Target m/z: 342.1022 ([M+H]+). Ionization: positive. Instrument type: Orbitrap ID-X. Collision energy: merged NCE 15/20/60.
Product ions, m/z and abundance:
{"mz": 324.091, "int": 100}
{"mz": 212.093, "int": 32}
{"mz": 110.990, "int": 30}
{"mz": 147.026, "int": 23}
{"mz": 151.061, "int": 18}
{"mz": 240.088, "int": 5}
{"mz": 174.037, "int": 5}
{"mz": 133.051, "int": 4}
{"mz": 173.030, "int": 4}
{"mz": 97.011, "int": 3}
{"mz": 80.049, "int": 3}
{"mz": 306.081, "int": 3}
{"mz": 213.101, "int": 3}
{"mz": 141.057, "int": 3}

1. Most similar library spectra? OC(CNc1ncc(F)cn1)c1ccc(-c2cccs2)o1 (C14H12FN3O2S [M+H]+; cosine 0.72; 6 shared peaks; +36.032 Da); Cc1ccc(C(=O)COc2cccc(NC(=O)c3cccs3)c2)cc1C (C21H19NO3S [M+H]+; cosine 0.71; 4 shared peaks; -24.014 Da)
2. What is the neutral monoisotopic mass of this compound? 341.0946
3. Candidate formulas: C17H21Cl2NO2 (0.0 ppm), C16H15N5O2S (+0.8 ppm), C14H22Cl2FNO3 (-3.4 ppm); 39 CHNOPSFCl formulas within 5 ppm
4. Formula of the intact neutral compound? C16H15N5O2S
5. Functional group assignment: alcohol; furan; thiophene; imidazole; pyrimidine
6. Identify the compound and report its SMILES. Cn1cnc2c(NCC(O)c3ccc(-c4cccs4)o3)ncnc21
